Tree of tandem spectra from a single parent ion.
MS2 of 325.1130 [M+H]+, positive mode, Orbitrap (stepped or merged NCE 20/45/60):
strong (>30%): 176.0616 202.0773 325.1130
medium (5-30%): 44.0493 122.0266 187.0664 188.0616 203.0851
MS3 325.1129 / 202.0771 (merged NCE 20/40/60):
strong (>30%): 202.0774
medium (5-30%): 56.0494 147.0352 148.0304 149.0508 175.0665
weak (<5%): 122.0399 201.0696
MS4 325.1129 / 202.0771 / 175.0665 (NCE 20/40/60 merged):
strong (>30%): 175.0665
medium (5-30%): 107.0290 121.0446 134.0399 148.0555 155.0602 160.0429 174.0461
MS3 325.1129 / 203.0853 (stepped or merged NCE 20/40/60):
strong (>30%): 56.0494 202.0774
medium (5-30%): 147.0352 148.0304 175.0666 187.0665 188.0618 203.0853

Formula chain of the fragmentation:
C14H18FN4O2S+, minus C3H9NO2S gives C11H9FN3+, minus CHN gives C10H8FN2+
FORMULA	C14H17FN4O2S
SMILES	CN(CC1CN(c2ncnc3cc(F)ccc23)C1)S(C)(=O)=O
